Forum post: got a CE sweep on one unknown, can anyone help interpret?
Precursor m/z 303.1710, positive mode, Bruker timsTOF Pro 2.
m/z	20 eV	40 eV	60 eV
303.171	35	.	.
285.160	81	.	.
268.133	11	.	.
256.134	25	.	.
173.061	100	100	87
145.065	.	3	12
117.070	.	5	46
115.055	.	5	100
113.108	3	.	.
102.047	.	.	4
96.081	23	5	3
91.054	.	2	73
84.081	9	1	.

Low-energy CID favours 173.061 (C11H9O2+), whereas high-energy CID favours 115.055 (C9H7+).
ADDUCT	[M+H]+
FRAGMENTS	285.160 C17H21N2O2+; 268.133 C17H18NO2+; 256.134 C16H18NO2+; 173.061 C11H9O2+; 145.065 C10H9O+; 117.070 C9H9+; 115.055 C9H7+; 96.081 C6H10N+
FORMULA	C17H22N2O3
SMILES	Cc1cc2occ(C(=O)N3CCC(O)(CN)CC3)c2cc1C
NAME	4-(aminomethyl)-1-(5,6-dimethyl-1-benzofuran-3-carbonyl)piperidin-4-ol
